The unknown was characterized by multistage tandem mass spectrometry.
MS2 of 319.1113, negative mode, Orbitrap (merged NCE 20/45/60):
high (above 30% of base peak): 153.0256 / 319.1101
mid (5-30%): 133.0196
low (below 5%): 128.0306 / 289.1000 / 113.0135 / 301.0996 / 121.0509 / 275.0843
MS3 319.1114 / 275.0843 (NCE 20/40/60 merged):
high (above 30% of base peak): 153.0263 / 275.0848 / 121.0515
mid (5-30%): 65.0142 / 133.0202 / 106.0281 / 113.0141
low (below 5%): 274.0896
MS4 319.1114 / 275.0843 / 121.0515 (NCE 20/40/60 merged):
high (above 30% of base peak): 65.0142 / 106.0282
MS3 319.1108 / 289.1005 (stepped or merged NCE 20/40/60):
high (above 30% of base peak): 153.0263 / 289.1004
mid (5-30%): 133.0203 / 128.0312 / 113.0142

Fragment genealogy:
C14H13F2N6O-, minus C2H4O gives C12H9F2N6-
C14H13F2N6O-, minus CH2O gives C13H11F2N6-
What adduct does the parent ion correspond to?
[M-H]-
Give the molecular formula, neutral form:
C14H14F2N6O
Top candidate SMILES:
Cn1ncc2c(NCCO)nc(Nc3ccc(F)c(F)c3)nc21
